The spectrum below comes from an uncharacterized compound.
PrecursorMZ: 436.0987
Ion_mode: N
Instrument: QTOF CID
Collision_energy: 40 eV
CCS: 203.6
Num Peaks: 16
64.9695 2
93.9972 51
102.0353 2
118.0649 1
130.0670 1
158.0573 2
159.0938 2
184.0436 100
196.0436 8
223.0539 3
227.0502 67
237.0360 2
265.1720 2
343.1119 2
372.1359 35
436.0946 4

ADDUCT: [M-H]-
FORMULA: C19H23N3O5S2
GROUPS: amide; sulfonamide; benzene ring
SMILES: CNS(=O)(=O)c1ccc(C)c(C(=O)N2CCc3c(cccc3S(=O)(=O)NC)C2)c1
NAME: N-methyl-2-[2-methyl-5-(methylsulfamoyl)benzoyl]-1,2,3,4-tetrahydroisoquinoline-5-sulfonamide
